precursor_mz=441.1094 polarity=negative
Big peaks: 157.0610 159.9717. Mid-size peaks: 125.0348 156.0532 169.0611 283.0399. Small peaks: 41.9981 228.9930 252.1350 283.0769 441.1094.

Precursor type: [M-H]-. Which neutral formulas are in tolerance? C19H24Cl2N4O4 (-1.8 ppm), C20H19ClN6O4 (+2.4 ppm), C26H16F6 (+2.4 ppm); 160 CHNOPSFCl formulas within 5 ppm. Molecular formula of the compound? C19H24Cl2N4O4. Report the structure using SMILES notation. COCCN1C(=O)CN(C2CCN(CC(=O)Nc3ccc(Cl)c(Cl)c3)CC2)C1=O. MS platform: Orbitrap ID-X. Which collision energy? 45% (normalized).
